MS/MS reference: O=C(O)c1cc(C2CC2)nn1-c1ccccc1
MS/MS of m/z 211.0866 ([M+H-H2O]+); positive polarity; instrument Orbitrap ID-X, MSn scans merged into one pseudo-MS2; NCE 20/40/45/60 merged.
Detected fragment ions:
89.0384 (87), 95.0491 (70), 115.0541 (44), 116.0494 (97), 117.0572 (44), 154.0650 (52, C11H8N+), 155.0602 (97, C10H7N2+), 168.0685 (100, C11H8N2+)
